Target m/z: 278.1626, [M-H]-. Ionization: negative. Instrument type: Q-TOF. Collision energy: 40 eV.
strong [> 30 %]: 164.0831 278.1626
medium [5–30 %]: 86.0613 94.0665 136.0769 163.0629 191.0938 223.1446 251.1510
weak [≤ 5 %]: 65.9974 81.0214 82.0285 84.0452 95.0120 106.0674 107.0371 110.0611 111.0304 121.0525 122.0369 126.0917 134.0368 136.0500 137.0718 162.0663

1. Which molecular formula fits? C13H21N5O2
2. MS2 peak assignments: 251.1510 C12H19N4O2-; 191.0938 C9H11N4O-; 164.0831 C8H10N3O-; 163.0629 C7H7N4O-; 136.0769 C8H10NO-
3. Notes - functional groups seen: amide, tertiary amine, morpholine, pyrrolidine
4. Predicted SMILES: CCC1CN(C(=O)c2c[nH]nn2)CC1N1CCOCC1
